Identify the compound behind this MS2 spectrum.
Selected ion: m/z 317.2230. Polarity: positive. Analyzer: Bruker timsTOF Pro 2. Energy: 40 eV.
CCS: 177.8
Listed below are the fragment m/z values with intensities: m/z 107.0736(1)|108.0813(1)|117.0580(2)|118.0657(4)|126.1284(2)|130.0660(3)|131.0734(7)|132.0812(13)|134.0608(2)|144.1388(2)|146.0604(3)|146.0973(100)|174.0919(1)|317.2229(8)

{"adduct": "[M+H]+", "formula": "C19H28N2O2", "name": "6,6-dimethyl-1-(1-methyl-1,2,3,4-tetrahydroquinoline-4-carbonyl)azepan-4-ol", "smiles": "CN1CCC(C(=O)N2CCC(O)CC(C)(C)C2)c2ccccc21"}
